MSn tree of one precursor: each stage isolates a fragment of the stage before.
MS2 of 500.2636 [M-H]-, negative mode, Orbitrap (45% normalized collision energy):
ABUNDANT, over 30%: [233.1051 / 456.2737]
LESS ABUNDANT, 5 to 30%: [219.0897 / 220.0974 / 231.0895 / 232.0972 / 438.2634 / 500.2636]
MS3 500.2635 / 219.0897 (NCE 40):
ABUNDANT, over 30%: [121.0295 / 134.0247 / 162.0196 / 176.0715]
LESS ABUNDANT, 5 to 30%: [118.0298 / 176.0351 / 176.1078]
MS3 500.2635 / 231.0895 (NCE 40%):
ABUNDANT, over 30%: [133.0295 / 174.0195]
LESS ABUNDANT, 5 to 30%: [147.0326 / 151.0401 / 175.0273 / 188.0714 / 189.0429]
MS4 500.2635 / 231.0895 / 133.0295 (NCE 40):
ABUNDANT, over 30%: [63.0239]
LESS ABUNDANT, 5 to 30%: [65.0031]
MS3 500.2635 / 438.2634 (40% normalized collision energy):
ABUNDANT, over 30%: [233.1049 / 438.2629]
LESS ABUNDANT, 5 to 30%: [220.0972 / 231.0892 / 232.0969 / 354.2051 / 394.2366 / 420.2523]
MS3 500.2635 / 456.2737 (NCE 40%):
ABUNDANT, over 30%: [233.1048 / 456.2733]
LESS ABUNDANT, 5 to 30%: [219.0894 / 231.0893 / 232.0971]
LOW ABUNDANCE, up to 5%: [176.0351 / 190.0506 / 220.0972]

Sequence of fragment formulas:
C28H38NO7-, minus C16H25O4 gives C12H13NO3-
C28H38NO7-, minus C15H25O4 gives C13H13NO3-, minus C5H8NO gives C8H5O2-
C28H38NO7-, minus CH2O3 gives C27H36NO4-
C28H38NO7-, minus CO2 gives C27H38NO5-
Formula: C28H39NO7. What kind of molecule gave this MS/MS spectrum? Carboxylic acids and derivatives / Amino acids, peptides, and analogues. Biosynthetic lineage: Terpenoids / Pseudoalkaloids / Isoindole alkaloids. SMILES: CC(C)C(C(=O)O)N1Cc2c(cc(O)c3c2OC2(C3)C(C)CCC3C(C)(C)C(O)C(O)CC32C)C1=O. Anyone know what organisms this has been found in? Stachybotrys chartarum.
